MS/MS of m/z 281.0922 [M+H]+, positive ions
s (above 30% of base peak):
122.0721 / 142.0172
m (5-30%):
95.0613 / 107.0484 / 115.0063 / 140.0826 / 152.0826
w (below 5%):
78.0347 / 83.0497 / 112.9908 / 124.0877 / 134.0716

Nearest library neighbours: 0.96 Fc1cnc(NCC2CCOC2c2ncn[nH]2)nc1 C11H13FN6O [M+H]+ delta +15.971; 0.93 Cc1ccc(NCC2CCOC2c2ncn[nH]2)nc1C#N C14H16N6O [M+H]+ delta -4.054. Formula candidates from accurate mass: C11H13ClN6O (+3.5 ppm), C11H12F4N2O2 (+5.1 ppm), C11H21ClN2S2 (+5.2 ppm); 35 CHNOPSFCl formulas within 10 ppm. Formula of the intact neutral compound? C11H13ClN6O. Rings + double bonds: 8. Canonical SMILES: Clc1cnc(NCC2CCOC2c2ncn[nH]2)nc1. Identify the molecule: 5-chloro-N-{[(2S,3S)-2-(1H-1,2,4-triazol-5-yl)oxolan-3-yl]methyl}pyrimidin-2-amine. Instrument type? Bruker timsTOF Pro 2. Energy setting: 40 eV. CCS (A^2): 157.2.
